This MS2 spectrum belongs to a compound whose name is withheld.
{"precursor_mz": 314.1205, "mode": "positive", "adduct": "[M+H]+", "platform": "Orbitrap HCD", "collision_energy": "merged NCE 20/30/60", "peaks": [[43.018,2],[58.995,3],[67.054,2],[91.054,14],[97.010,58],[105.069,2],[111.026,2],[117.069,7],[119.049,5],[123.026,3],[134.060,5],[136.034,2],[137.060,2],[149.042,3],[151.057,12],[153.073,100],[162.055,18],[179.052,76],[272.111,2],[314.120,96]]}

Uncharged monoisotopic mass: 313.1136. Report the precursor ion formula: C18H20NO2S+. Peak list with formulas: 179.052 C10H11OS+, 153.073 C9H13S+, 97.010 C5H5S+. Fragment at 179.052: C10H11OS+. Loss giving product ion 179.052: C8H9NO. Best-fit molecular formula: C18H19NO2S. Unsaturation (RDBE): 10. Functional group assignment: amide; ketone; benzene ring; thiophene. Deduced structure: c1c(NC(=O)c2csc3c2CCC(C)C3)cccc1C(C)=O.
